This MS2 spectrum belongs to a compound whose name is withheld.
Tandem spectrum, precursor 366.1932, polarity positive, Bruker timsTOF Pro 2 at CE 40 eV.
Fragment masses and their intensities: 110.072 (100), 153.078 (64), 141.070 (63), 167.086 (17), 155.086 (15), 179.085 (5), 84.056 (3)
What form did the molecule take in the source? [M+H]+
Which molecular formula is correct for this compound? C20H23N5O2
Elucidated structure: CC(NC(=O)N1CC(OCc2cccc3ccccc23)C1)c1nncn1C
